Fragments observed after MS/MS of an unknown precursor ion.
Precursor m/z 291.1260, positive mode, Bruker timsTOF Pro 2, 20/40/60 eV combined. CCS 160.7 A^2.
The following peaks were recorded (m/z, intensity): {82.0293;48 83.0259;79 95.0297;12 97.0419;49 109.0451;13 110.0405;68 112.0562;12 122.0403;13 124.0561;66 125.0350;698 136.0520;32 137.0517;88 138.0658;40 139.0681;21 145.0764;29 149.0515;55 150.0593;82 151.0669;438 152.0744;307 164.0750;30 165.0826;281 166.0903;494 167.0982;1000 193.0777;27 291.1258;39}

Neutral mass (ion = [M+H]+): 291.1260 - 1.0073 = 290.1187 Da.
formula_candidates=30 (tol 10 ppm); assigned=C14H15FN4O2; error=+2.8 ppm; rdbe=9
The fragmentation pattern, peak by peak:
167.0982 C9H12FN2+, loss of C5H4N2O2
166.0903 C9H11FN2+, loss of C5H5N2O2
165.0826 C9H10FN2+, loss of C5H6N2O2
152.0744 C8H9FN2+, loss of C6H7N2O2
151.0669 C8H8FN2+, loss of C6H8N2O2
150.0593 C8H7FN2+, loss of C6H9N2O2
137.0517 C7H6FN2+, loss of C7H10N2O2
125.0350 C5H5N2O2+, loss of C9H11FN2
110.0405 C6H5FN+, loss of C8H11N3O2
Spectrum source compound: C(=O)(Cc1nnc(C)o1)N1CCN(C)c2cc(F)ccc21, C14H15FN4O2.
